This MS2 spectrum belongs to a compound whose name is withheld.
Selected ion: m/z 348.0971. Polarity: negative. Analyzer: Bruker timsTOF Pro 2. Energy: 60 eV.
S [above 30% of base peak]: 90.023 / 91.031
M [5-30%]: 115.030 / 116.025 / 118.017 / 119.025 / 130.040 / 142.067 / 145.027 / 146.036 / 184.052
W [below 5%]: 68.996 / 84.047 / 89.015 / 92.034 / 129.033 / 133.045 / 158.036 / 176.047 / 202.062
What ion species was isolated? [M-H]-. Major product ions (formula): 116.025 C6H2N3-, 91.031 C5H3N2-, 90.023 C5H2N2-. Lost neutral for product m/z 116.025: C11H11F3O2. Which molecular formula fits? C17H14F3N3O2. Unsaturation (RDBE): 11. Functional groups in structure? amide, alcohol, nitrile, benzene ring, pyrrolidine, trifluoromethyl. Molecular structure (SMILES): N#Cc1cc(C(=O)N2CC(O)CC2c2ccccc2C(F)(F)F)c[nH]1.
